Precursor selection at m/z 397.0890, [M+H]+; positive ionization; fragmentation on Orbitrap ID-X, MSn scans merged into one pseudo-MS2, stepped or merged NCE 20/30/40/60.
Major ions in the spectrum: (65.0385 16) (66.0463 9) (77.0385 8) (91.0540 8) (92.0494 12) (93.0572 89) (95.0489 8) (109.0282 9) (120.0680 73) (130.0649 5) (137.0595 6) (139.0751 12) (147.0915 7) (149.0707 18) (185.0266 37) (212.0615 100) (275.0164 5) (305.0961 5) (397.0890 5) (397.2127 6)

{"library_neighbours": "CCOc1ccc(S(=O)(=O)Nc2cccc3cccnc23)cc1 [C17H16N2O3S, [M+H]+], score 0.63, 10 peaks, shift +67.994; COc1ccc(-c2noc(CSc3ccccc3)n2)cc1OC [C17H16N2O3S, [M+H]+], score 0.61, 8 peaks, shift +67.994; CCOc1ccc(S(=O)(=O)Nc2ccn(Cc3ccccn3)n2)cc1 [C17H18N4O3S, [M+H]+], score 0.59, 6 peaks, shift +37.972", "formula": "C17H20N2O5S2", "fragments": "212.0615 C9H12N2O2S+, 185.0266 C8H9O3S+, 120.0680 C7H8N2+, 93.0572 C6H7N+, 65.0385 C5H5+", "diagnostic_ions": "77.0385 = phenyl", "smiles": "C1CCS(=O)(=O)N1c1cccc(NS(=O)(=O)c2ccc(OCC)cc2)c1"}
